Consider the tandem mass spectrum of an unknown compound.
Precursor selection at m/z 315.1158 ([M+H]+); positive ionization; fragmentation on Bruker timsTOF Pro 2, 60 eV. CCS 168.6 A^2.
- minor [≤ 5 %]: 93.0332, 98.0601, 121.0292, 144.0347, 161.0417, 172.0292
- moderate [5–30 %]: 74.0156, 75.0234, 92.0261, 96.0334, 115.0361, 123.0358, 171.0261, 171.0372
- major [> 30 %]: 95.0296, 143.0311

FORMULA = C14H16F2N2O4
SMILES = NC(=O)C1(O)CCN(C(=O)c2cccc(OC(F)F)c2)CC1
